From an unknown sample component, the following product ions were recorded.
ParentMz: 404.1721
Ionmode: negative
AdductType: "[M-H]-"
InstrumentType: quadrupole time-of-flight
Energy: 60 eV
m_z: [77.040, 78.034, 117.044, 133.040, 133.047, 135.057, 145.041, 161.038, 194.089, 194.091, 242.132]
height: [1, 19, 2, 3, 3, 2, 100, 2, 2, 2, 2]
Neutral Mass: 405.1801
Precursor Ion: C22H22N5O3-
Fragments: 145.041 C8H5N2O-; 78.034 C5H4N-
Formula: C22H23N5O3
Rdbe: 14
Groups: amide; benzene ring; pyridine
Smiles: O=C(NCC(=O)N1CCCCCC1c1noc(-c2ccccc2)n1)c1cccnc1
Name: N-{2-oxo-2-[2-(5-phenyl-1,2,4-oxadiazol-3-yl)azepan-1-yl]ethyl}pyridine-3-carboxamide
